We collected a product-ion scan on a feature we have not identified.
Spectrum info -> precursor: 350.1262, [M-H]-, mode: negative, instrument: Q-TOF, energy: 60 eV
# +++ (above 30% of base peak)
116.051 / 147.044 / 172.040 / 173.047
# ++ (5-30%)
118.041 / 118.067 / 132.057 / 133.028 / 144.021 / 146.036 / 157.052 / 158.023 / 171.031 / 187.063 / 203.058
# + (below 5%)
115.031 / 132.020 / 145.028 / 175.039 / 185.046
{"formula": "C18H17N5O3", "smiles": "c12ncc(C(=O)NCC(=O)N3CCc4ccccc43)c(O)c1cnn2C"}
